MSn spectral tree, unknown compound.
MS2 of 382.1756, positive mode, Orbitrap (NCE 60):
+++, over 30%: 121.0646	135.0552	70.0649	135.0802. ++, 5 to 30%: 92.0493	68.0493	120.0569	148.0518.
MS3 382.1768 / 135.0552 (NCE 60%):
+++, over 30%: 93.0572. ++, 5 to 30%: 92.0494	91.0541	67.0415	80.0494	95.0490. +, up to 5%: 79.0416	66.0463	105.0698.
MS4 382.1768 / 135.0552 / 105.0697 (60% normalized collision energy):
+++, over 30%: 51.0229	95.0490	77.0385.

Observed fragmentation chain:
C21H24N3O4+, minus C14H17NO3 gives C7H7N2O+
How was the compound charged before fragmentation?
[M+H]+
Neutral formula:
C21H23N3O4
Identify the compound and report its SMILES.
COc1ccc(C2C(C(=O)NCc3ccncc3)OCC(=O)N2C2CC2)cc1
